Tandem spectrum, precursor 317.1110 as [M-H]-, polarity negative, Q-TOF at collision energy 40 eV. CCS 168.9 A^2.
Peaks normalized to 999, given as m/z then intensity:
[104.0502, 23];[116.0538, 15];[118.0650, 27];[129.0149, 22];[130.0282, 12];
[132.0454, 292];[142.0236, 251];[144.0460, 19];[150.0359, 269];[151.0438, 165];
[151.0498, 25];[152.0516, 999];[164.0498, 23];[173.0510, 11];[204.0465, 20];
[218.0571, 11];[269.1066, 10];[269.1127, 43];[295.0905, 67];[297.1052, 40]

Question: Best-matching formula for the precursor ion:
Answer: C17H15F2N2O2-
Question: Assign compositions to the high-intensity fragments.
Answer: 152.0516 C8H7FNO-, 151.0438 C8H6FNO-, 150.0359 C8H5FNO-, 142.0236 C7H4F2O-, 132.0454 C8H6NO-
Question: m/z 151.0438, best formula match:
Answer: C8H6FNO-
Question: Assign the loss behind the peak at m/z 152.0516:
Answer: C9H8FNO
Question: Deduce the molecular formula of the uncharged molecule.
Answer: C17H16F2N2O2
Question: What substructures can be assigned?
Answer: amide, phenol, benzene ring, pyridine, aryl fluoride
Question: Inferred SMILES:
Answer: O=C(NCCc1c(F)cc(O)cc1F)C1CC1c1cccnc1
